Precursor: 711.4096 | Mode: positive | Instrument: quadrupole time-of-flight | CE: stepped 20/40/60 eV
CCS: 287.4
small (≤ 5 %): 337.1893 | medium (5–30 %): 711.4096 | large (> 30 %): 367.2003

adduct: [2M+Na]+
neutral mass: 344.2100
formula: C20H28N2O3
fragments: 367.2003 C20H28N2NaO3+; 337.1893 C19H26N2NaO2+
groups: amide, pyridine
name: N-[3-(cyclohexylmethoxy)pyridin-2-yl]-6-oxaspiro[2.5]octane-1-carboxamide
smiles: O=C(Nc1ncccc1OCC1CCCCC1)C1CC12CCOCC2
